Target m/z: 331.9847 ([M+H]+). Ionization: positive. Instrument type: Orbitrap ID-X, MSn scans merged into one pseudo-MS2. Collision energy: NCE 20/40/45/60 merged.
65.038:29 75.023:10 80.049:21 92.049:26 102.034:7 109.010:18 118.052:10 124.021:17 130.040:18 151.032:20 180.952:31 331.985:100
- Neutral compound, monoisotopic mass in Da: 330.9779
- Which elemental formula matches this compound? C14H10BrN3S
- Label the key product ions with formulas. 92.049 C6H6N+; 75.023 C6H3+
- Structural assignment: Brc1ccc(-c2nnc(Nc3ccccc3)s2)cc1
- What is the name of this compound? 5-(4-bromophenyl)-N-phenyl-1,3,4-thiadiazol-2-amine
